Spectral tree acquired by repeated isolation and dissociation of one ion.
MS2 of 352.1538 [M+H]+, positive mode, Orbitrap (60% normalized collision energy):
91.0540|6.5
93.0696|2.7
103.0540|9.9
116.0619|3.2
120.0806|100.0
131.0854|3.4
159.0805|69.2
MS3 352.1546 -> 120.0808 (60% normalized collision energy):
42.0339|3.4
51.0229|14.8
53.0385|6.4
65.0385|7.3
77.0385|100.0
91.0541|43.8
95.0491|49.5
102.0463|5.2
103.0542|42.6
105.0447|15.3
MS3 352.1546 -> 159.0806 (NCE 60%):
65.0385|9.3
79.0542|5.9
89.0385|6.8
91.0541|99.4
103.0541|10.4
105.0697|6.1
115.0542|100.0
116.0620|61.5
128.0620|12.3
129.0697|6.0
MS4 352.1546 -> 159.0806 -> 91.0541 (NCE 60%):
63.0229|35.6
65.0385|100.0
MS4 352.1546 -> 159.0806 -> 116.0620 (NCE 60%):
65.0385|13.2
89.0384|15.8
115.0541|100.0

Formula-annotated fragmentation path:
C21H22NO4+ -(C13H12O4)-> C8H10N+
C21H22NO4+ -(C10H11NO3)-> C11H11O+ -(C4H4O)-> C7H7+
C21H22NO4+ -(C10H11NO3)-> C11H11O+ -(C2H3O)-> C9H8+
{"formula": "C21H21NO4", "smiles": "Cc1cc2occ(CC(=O)NC(Cc3ccccc3)C(=O)O)c2cc1C"}
